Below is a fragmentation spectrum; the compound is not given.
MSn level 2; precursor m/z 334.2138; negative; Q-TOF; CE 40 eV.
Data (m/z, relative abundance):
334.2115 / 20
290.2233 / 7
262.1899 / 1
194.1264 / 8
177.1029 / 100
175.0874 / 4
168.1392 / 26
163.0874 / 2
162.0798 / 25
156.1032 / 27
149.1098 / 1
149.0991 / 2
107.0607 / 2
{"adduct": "[M-H]-", "formula": "C18H29N3O3", "smiles": "Cc1nn(C)c(C)c1CC(C)C(=O)N1CCCC(CCC(=O)O)C1"}
